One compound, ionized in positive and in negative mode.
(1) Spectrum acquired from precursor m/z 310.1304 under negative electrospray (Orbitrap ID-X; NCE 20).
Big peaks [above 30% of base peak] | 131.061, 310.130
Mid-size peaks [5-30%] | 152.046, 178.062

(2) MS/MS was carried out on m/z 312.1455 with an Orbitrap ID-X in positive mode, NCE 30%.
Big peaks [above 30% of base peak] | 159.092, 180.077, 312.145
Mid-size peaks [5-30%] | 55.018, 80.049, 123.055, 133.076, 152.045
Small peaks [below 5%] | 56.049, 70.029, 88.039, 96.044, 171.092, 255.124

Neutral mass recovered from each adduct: 311.1377 from 310.1304 as [M-H]-, 311.1382 from 312.1455 as [M+H]+.
1. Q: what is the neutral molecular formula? C16H17N5O2
2. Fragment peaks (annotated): from the [M+H]+ precursor, 180.077 C8H10N3O2+; 159.092 C10H11N2+; 152.045 C6H6N3O2+; 133.076 C8H9N2+; 56.049 C3H6N+
3. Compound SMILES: Cc1nc2ccccc2n1C1CN(c2cc(=O)n(C)c(=O)[nH]2)C1
